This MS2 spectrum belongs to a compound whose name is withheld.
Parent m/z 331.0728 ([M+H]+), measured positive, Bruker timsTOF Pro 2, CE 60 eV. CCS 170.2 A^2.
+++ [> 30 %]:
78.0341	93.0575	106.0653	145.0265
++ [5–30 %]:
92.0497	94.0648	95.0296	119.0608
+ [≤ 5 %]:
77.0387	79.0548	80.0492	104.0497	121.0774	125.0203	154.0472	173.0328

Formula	C14H13F3N2O2S
Groups	sulfonamide; benzene ring; pyridine; trifluoromethyl
Name	N-[2-(pyridin-2-yl)ethyl]-4-(trifluoromethyl)benzene-1-sulfonamide
Smiles	O=S(=O)(NCCc1ccccn1)c1ccc(C(F)(F)F)cc1
